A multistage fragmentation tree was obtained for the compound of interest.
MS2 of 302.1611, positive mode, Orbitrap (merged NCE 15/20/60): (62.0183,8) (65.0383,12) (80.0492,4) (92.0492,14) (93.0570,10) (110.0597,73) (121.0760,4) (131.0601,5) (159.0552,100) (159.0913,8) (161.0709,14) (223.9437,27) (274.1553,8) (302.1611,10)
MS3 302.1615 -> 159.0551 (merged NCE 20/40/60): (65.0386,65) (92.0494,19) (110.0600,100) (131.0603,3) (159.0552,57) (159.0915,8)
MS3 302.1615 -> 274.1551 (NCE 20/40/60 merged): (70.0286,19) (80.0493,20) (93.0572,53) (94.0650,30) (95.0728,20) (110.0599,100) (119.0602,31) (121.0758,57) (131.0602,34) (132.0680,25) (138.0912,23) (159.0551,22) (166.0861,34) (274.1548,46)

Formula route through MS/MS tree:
C15H20N5O2+ -(N2)-> C15H20N3O2+
{"adduct": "[M+H]+", "formula": "C15H19N5O2", "smiles": "c1ccnc(Cn2cc(C(=O)N3CCOCCC3C)nn2)c1", "name": "5-methyl-4-{1-[(pyridin-2-yl)methyl]-1H-1,2,3-triazole-4-carbonyl}-1,4-oxazepane"}
